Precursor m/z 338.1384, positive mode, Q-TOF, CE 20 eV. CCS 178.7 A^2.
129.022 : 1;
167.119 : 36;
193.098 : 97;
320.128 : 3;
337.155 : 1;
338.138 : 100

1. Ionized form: [M+H]+
2. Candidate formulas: C11H21FN5O4P (-1.2 ppm), C15H20ClN5O2 (+1.7 ppm), C18H18F3NO2 (+6.4 ppm), C12H23F4NO3S (-7.0 ppm), C10H22F3N3O4S (+8.3 ppm); 56 CHNOPSFCl formulas within 10 ppm
3. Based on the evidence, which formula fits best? C15H20ClN5O2
4. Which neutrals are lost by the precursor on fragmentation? H2O (water) to 320.128
5. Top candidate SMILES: Cn1cc(Cl)c(CNC(=O)C2CCCOC2c2nccn2C)n1
